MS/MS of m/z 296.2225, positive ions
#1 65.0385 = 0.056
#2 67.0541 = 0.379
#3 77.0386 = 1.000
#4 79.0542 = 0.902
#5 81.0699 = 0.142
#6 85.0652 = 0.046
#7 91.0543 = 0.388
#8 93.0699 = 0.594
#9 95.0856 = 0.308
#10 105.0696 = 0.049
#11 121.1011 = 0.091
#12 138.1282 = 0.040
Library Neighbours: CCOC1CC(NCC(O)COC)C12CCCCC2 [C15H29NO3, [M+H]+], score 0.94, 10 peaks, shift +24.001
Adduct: [M+H]+
Candidate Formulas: C17H29NO3 (+1.6 ppm), C15H31F2NS (+2.4 ppm), C11H30N5O2P (+5.1 ppm), C15H26FN5 (-6.8 ppm); 9 CHNOPSFCl formulas within 10 ppm
Formula: C17H29NO3
Fragments: 93.0699 C7H9+, 79.0542 C6H7+, 77.0386 C6H5+
Name: N-{3-ethoxyspiro[3.5]nonan-1-yl}oxane-4-carboxamide
Smiles: CCOC1CC(NC(=O)C2CCOCC2)C12CCCCC2
Instrument: Bruker timsTOF Pro 2
Collision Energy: 60 eV
Ccs: 177.1
